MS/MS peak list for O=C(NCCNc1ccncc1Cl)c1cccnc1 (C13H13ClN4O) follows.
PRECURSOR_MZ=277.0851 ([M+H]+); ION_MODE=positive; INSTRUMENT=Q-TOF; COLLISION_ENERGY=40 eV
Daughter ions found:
1) (78.035 30)
2) (93.046 3)
3) (106.029 99)
4) (127.019 2)
5) (129.022 100)
6) (149.072 70)
7) (155.038 5)
